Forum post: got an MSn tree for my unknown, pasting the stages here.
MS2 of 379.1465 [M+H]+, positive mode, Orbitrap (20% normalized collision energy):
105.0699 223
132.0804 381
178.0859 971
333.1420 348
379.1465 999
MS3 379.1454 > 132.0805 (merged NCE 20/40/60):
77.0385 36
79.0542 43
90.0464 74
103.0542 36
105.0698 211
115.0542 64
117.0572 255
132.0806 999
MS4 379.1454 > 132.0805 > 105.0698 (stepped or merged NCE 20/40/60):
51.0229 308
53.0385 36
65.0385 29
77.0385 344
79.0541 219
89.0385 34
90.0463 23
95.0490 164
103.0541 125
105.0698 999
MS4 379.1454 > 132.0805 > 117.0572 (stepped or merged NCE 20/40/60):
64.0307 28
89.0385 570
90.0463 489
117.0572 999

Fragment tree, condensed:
C19H21F2N2O4+ -(C10H11F2NO4)-> C9H10N+ -(CHN)-> C8H9+
C19H21F2N2O4+ -(C10H11F2NO4)-> C9H10N+ -(CH3)-> C8H7N+
Question: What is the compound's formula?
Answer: C19H20F2N2O4
Question: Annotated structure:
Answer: O=C(CC(NCCc1ccccc1)C(=O)O)Nc1ccc(OC(F)F)cc1
